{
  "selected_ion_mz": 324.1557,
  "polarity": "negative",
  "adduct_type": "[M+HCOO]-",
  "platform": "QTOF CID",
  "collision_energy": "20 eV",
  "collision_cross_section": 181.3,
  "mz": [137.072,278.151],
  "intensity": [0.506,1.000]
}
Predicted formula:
C14H21N3O3
Best-matching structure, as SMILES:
Cn1cc(NC(=O)NC(C)C2CCCO2)c(C)cc1=O
Annotated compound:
1-(1,4-dimethyl-6-oxo-1,6-dihydropyridin-3-yl)-3-[1-(oxolan-2-yl)ethyl]urea
